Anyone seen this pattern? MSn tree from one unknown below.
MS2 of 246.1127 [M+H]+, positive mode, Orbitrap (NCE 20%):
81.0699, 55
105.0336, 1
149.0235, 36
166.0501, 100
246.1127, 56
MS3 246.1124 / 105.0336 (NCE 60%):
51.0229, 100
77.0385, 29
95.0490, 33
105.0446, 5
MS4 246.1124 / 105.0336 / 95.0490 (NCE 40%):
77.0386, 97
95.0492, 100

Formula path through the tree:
C14H16NO3+, minus C7H11NO2 gives C7H5O+
{"formula": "C14H15NO3", "smiles": "O=C(O)c1cccc(C(=O)NC2CC=CCC2)c1"}
